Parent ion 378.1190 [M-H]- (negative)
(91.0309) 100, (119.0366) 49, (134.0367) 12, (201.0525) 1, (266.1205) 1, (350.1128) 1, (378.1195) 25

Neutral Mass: 379.1256
Candidate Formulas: C17H16F3N5O2 (+1.8 ppm), C16H27Cl2N3OS (+2.9 ppm), C11H26NO11P (+5.1 ppm), C17H22N3O5P (-9.0 ppm); 113 CHNOPSFCl formulas within 10 ppm
Formula: C17H16F3N5O2
Fragments: 119.0366 C5H3N4-
Smiles: O=C(NCC(CO)Cc1ccc(C(F)(F)F)cc1)c1ccc2[nH]nnc2n1
Instrument: Bruker timsTOF Pro 2
Collision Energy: 40 eV
Ccs: 192.1
